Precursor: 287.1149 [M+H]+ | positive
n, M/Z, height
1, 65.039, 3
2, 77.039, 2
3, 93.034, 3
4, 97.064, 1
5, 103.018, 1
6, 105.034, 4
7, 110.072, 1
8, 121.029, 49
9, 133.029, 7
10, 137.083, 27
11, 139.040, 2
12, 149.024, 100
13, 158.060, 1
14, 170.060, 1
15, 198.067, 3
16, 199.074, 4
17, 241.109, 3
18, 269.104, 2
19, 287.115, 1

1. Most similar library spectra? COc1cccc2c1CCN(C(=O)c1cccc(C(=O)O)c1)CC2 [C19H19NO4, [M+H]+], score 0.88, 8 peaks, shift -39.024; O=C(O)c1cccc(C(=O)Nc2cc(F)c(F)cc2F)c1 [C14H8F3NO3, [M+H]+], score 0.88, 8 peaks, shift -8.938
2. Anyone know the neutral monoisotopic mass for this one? 286.1066
3. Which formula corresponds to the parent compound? C14H14N4O3
4. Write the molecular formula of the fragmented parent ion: C14H15N4O3+
5. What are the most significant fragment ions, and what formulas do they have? 198.067 C11H8N3O+, 149.024 C8H5O3+, 137.083 C6H9N4+, 133.029 C8H5O2+, 121.029 C7H5O2+, 105.034 C7H5O+, 93.034 C6H5O+
6. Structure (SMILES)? Cc1nnc2n1CCN(C(=O)c1cccc(C(=O)O)c1)C2
7. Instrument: Bruker timsTOF Pro 2
8. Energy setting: 40 eV
9. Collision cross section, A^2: 170.2
